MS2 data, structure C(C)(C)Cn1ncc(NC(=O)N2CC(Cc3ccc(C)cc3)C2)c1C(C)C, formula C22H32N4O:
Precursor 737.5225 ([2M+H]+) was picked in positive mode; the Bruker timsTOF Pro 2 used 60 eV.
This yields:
<MZ>208.144 369.265 145.102 162.128 152.083 327.217 313.199</MZ>
<i>1.00 0.74 0.26 0.15 0.06 0.02 0.02</i>
<assignment>"C11H18N3O+" "C22H33N4O+" "C11H13+" "C11H16N+" "C7H10N3O+" "C19H27N4O+" ""</assignment>
